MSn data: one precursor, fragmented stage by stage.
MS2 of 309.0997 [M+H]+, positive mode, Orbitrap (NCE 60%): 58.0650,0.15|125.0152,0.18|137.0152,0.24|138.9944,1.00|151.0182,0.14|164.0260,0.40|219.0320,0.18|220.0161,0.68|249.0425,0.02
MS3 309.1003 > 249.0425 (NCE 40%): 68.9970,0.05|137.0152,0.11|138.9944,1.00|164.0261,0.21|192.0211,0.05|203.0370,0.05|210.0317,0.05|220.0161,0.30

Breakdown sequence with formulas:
C15H18ClN2O3+ -(C3H8O)-> C12H10ClN2O2+
formula	C15H17ClN2O3
smiles	COCCCNC(=O)Cc1cc(-c2ccc(Cl)cc2)on1
name	2-(5-(4-chlorophenyl)isoxazol-3-yl)-N-(3-methoxypropyl)acetamide
